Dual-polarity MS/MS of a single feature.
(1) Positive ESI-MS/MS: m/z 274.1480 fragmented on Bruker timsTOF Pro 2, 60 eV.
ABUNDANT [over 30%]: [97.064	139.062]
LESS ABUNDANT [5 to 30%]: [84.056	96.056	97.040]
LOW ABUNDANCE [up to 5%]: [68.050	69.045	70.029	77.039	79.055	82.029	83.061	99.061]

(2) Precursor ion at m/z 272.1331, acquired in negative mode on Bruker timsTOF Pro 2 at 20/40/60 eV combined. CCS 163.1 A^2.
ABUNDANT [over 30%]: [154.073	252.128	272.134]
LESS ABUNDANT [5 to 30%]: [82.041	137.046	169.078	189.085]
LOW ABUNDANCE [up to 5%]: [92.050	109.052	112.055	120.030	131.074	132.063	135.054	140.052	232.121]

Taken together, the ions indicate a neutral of 273.1407 from 274.1480 as [M+H]+; 273.1404 from 272.1331 as [M-H]-.
FORMULA	C11H17F2N5O
FRAGMENTS	from the [M-H]- precursor, 252.128 C11H15FN5O-, 189.085 C8H11F2N2O-, 169.078 C8H10FN2O-, 154.073 C5H8N5O-, 82.041 C3H4N3-
SMILES	Cn1nncc1CNC(=O)NC1CCC(F)(F)CC1
